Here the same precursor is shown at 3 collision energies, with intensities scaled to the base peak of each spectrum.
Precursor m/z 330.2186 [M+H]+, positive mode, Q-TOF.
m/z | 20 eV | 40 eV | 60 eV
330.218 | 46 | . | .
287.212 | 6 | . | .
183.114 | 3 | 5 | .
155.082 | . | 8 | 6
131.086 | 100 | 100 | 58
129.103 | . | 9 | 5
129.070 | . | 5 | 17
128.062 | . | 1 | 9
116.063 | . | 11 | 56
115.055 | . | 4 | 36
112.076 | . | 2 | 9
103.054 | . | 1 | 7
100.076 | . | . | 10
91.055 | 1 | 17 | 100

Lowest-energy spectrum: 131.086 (C10H11+) on top. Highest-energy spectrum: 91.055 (C7H7+) on top.
fragments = 131.086 C10H11+, 129.070 C10H9+, 116.063 C9H8+, 115.055 C9H7+, 91.055 C7H7+
formula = C19H27N3O2
smiles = O=C(NCc1ccc(C2CC2)cc1)N1CCC(N2CCOCC2)C1
name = N-[(4-cyclopropylphenyl)methyl]-3-(morpholin-4-yl)pyrrolidine-1-carboxamide
